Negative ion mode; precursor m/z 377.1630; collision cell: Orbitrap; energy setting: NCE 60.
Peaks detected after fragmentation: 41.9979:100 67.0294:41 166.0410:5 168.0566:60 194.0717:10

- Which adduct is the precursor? [M-H]-
- Write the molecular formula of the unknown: C18H23FN4O4
- 2D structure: Cc1nc(N2CCN(C(=O)c3ccc(COC(C)C)o3)CC2)[nH]c(=O)c1F
